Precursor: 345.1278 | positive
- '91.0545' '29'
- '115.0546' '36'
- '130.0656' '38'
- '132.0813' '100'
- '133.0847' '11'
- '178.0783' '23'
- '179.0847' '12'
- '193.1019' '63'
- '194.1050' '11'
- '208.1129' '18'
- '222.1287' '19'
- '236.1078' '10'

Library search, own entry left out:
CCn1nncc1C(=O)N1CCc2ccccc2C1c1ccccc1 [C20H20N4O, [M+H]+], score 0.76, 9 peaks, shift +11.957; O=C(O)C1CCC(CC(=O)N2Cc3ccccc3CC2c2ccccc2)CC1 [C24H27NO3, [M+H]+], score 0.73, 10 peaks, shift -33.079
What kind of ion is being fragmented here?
[M+H]+
Which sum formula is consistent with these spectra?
C18H20N2O3S
Canonical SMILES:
N1(C(=O)CS(=O)(=O)NC)Cc2ccccc2C(c2ccccc2)C1
Which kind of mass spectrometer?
Bruker timsTOF Pro 2
Which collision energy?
40 eV
Collision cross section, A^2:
174.2
